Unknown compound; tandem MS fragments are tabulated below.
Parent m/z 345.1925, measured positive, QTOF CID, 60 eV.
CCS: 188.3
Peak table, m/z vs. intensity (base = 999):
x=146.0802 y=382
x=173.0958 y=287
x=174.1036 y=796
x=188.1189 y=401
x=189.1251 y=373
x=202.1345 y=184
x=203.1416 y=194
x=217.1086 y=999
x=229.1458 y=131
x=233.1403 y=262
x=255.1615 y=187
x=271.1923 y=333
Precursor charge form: [M+H]+. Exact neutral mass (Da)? 344.1848. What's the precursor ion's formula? C18H25N4O3+. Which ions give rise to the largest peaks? 271.1923 C16H23N4+, 233.1403 C12H17N4O+, 217.1086 C11H13N4O+, 188.1189 C11H14N3+, 174.1036 C10H12N3+. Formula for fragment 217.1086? C11H13N4O+. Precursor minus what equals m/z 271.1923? C2H2O3. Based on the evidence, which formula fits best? C18H24N4O3. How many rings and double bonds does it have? 9. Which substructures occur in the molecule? carboxylic acid; amide; pyridine; pyrazole. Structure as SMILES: Cc1nn(C)c2nc(C(C)C)cc(C(=O)NC3(C(=O)O)CCCC3)c12.
